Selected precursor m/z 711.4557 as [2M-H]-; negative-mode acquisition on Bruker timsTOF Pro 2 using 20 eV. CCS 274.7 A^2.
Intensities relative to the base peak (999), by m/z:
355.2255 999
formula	C19H28N6O
